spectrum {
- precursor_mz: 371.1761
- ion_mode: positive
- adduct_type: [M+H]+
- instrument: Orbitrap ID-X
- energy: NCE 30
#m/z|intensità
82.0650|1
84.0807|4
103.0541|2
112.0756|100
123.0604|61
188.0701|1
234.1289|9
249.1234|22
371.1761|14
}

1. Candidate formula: C21H23FN2O3
2. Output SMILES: CC(c1ccccc1F)N1CCC(C(=O)Nc2ccc3c(c2)OCO3)CC1
